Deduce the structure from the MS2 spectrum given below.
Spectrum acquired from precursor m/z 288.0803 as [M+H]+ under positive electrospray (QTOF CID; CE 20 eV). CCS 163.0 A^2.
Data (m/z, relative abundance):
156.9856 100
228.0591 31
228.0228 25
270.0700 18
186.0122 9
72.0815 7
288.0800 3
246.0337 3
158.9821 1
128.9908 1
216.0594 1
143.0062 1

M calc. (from [M+H]+): 288.0803 - 1.0073 = 287.0730 Da
Filtering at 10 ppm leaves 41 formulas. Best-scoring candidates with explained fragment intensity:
C8H12F3N3O5 +0.4 ppm, 99%
C13H15ClFNO3 +2.0 ppm, 99%
C15H14NO3P +6.6 ppm, 99%
The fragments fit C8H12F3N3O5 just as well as C13H15ClFNO3, but the true formula is C13H15ClFNO3 (+2.0 ppm, RDBE 6).
Fragment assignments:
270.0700 C13H14ClFNO2+, loss of water (H2O)
228.0591 C11H12ClFNO+, loss of acetic acid (C2H4O2)
228.0228 C10H8ClFNO2+, loss of C3H8O
186.0122 C8H6ClFNO+, loss of C5H10O2
156.9856 C7H3ClFO+, loss of C6H13NO2
72.0815 C4H10N+, loss of C9H6ClFO3
Parts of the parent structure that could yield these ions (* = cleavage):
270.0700 *C(=O)CCN(C(=O)c1ccc(Cl)c(F)c1)C(C)C
228.0591 *CN(C(=O)c1ccc(Cl)c(F)c1)C(C)C
228.0228 *C(=O)CCN(*)C(=O)c1ccc(Cl)c(F)c1
186.0122 *CN(*)C(=O)c1ccc(Cl)c(F)c1
Final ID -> CC(C)N(CCC(=O)O)C(=O)c1ccc(Cl)c(F)c1 | C13H15ClFNO3
